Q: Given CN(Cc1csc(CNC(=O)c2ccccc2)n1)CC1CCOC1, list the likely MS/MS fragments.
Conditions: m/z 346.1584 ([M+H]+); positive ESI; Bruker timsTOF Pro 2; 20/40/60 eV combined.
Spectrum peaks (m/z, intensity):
77.039 12
98.006 3
105.034 100
134.061 7
231.059 31
233.061 3
346.159 50
